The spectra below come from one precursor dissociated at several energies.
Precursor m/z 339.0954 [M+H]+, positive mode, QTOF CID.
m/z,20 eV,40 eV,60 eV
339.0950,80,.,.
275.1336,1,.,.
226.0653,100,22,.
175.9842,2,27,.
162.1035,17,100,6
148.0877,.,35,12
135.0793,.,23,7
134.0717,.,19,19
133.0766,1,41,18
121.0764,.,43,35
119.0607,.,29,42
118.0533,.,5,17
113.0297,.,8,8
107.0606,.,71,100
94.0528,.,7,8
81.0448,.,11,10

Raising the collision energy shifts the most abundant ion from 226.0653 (C9H12N3O2S+) to 107.0606 (C6H7N2+).
From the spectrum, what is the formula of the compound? C14H18N4O2S2. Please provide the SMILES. Cc1nc(C)c(S(=O)(=O)N2CCC(c3ncccn3)CC2)s1.
